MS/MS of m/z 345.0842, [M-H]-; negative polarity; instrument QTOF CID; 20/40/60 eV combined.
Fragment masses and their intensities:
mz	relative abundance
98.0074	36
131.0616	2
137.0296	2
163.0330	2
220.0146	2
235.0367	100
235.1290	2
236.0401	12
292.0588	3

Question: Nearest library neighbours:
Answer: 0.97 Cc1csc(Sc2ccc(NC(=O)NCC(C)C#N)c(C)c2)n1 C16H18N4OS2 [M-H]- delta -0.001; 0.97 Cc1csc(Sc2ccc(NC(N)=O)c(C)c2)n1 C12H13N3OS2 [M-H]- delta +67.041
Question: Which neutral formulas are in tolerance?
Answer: C16H18N4OS2 (-2.1 ppm), C13H19N2O7P (-4.4 ppm), C13H13F3N4O4 (+7.5 ppm); 101 CHNOPSFCl formulas within 10 ppm
Question: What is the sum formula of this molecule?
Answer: C16H18N4OS2
Question: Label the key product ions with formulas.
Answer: 292.0588 C13H14N3OS2-, 235.0367 C11H11N2S2-, 98.0074 C4H4NS-
Question: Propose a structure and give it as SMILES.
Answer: Cc1csc(Sc2ccc(NC(=O)N(C)CCC#N)c(C)c2)n1
